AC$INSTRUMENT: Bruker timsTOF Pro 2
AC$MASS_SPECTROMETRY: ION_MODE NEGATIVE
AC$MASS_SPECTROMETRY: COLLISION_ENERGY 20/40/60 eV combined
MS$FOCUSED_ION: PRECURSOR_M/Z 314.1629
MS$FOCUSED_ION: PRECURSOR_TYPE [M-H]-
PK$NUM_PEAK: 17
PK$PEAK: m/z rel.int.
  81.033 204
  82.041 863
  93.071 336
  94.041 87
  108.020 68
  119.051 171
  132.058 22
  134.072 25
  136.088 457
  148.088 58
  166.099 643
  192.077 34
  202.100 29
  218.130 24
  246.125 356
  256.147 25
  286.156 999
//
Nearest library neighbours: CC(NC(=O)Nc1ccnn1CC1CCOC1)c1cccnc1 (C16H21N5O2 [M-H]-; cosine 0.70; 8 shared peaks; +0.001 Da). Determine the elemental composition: C16H21N5O2. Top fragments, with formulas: 286.156 C16H20N3O2-; 166.099 C8H12N3O-; 82.041 C3H4N3-. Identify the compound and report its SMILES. C#CCCC1(CCC(=O)Nc2ccnn2CC2CCOC2)N=N1. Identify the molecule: 3-[3-(but-3-yn-1-yl)-3H-diazirin-3-yl]-N-{1-[(oxolan-3-yl)methyl]-1H-pyrazol-5-yl}propanamide.
